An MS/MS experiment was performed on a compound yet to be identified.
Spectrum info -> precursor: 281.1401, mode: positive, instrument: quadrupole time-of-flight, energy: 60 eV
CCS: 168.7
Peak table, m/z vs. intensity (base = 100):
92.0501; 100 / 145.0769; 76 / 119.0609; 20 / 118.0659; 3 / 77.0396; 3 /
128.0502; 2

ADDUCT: [M+H]+
FORMULA: C16H16N4O
GROUPS: amide, benzene ring, pyridine, imidazole
NAME: N-[1-(1H-1,3-benzodiazol-2-yl)ethyl]-6-methylpyridine-2-carboxamide
SMILES: Cc1cccc(C(=O)NC(C)c2nc3ccccc3[nH]2)n1
